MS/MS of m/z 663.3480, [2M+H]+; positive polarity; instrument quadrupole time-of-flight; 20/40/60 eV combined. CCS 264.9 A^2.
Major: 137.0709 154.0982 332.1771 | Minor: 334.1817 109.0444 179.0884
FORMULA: C18H22FN3O2
PRECURSOR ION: C36H45F2N6O4+
SMILES: c1(F)cccc(C2(NC(=O)c3cc(C(C)C)[nH]n3)CCOCC2)c1
